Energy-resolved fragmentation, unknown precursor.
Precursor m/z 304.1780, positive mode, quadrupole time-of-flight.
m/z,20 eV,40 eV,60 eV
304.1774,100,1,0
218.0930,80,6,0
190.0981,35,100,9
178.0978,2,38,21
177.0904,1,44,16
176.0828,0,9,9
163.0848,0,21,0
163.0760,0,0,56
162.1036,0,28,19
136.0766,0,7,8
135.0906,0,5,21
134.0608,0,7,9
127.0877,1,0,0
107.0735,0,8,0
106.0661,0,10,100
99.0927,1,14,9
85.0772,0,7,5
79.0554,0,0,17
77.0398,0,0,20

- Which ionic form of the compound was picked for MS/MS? [M+H]+
- Which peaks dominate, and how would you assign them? 218.0930 C11H12N3O2+; 190.0981 C10H12N3O+; 178.0978 C9H12N3O+; 162.1036 C9H12N3+; 99.0927 C5H11N2+
- Top-ranked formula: C15H21N5O2
- Proper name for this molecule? 1-(piperazin-1-yl)-2-({1,4,6-trimethyl-1H-pyrazolo[3,4-b]pyridin-3-yl}oxy)ethan-1-one
- Annotation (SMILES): Cc1cc(C)c2c(OCC(=O)N3CCNCC3)nn(C)c2n1
